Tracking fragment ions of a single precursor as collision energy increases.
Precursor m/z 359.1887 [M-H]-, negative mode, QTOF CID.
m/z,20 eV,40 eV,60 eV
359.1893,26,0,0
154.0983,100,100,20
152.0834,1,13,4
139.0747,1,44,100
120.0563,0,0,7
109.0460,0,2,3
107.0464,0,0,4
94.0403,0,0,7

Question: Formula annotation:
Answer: C19H25FN4O2
Question: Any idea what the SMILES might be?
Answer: COCCc1cc(NC(=O)N2CCCC2Cc2cccc(F)c2)n(C)n1
